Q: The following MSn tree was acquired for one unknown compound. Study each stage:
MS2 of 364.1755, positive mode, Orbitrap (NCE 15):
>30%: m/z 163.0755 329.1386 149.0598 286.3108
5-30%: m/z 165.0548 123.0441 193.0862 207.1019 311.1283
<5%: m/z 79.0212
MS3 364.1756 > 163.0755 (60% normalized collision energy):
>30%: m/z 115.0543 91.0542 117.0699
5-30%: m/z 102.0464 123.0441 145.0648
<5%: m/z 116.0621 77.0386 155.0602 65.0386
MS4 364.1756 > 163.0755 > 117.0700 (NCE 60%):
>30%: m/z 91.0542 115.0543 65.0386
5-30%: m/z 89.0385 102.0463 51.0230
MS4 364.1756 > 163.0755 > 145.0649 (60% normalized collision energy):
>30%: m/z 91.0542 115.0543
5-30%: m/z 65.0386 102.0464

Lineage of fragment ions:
C19H26NO6+ -(C9H15NO4)-> C10H11O2+ -(CH2O2)-> C9H9+
C19H26NO6+ -(C9H15NO4)-> C10H11O2+ -(H2O)-> C10H9O+
In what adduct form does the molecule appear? [M+NH4]+. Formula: C19H22O6. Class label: Phenylpropanoids and polyketides > Diarylheptanoids > Linear diarylheptanoids. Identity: 1,7-bis(3,4-dihydroxyphenyl)-6-hydroxy-heptan-3-one. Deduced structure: O=C(CCc1ccc(O)c(O)c1)CCC(O)Cc1ccc(O)c(O)c1.
